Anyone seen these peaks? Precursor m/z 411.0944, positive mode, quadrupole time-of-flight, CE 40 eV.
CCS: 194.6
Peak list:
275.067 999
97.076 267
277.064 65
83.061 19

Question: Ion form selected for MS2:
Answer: [M+H]+
Question: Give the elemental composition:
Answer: C17H16F2N4O4S
Question: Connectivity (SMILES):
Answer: O=S(=O)(c1cc(F)ccc1F)N1CCN(Cc2nc(-c3ccco3)no2)CC1
